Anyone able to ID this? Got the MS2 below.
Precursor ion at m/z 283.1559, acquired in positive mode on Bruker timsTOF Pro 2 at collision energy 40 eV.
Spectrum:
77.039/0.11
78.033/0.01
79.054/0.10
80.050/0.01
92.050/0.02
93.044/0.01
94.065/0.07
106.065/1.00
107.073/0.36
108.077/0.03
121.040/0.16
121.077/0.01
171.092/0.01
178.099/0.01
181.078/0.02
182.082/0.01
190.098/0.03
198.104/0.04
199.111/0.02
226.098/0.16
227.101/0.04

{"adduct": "[M+H]+", "neutral_mass": "282.1481", "precursor_ion": "C16H19N4O+", "fragments": "226.098 C13H12N3O+, 198.104 C12H12N3+, 121.040 C6H5N2O+, 107.073 C7H9N+, 106.065 C7H8N+, 94.065 C6H8N+, 77.039 C6H5+", "formula": "C16H18N4O", "rdbe": "10", "smiles": "C=CCNC(=O)c1ccc(NCc2ccc(C)nc2)nc1", "name": "6-{[(6-methylpyridin-3-yl)methyl]amino}-N-(prop-2-en-1-yl)pyridine-3-carboxamide"}
